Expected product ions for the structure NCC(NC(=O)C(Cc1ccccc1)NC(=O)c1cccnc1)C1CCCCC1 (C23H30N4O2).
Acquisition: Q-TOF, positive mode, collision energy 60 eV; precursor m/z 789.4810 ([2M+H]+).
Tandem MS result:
S (> 30 %): m/z 253.0965 [C15H13N2O2+] 395.2435 [C23H31N4O2+]
M (5–30 %): m/z 270.1247 [C15H16N3O2+]
W (≤ 5 %): m/z 97.0875 [C6H11N+] 147.1515
CCS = 288.3
